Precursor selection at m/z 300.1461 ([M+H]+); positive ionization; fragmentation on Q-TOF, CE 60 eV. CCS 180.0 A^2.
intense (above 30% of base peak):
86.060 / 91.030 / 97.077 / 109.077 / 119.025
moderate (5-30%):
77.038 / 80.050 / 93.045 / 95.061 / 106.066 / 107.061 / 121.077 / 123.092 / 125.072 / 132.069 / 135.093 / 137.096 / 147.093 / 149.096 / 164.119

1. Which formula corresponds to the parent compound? C15H17N5O2
2. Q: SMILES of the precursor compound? Cc1c(C2OCCC2NC(=O)c2cc(C#N)c[nH]2)cnn1C
